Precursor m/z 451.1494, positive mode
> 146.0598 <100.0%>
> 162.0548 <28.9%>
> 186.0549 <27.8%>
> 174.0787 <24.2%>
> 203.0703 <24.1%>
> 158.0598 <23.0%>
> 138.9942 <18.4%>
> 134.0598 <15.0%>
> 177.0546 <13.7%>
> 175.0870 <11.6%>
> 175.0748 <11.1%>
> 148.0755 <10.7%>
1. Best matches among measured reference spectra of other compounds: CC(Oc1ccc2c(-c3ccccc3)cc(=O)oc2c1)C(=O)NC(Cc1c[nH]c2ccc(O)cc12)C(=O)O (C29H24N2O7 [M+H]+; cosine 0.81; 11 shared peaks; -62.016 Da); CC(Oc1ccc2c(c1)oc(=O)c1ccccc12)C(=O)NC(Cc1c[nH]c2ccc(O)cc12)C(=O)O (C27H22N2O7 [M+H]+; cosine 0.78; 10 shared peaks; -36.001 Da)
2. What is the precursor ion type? [M+H]+
3. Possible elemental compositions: C19H29Cl2FN4OS (-0.4 ppm), C24H22N2O7 (-1.3 ppm), C21H27F4O2PS (+3.5 ppm), C16H29ClF2N2O6S (+4.1 ppm), C25H23F5S (-4.3 ppm); 141 CHNOPSFCl formulas within 5 ppm
4. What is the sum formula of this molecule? C24H22N2O7
5. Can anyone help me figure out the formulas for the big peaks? 186.0549 C11H8NO2+; 174.0787 C10H10N2O+; 146.0598 C9H8NO+
6. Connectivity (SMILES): Cc1cc(=O)oc2cc(OC(C)C(=O)NC(Cc3c[nH]c4ccc(O)cc34)C(=O)O)ccc12
7. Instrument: Orbitrap ID-X
8. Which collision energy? 60% (normalized)
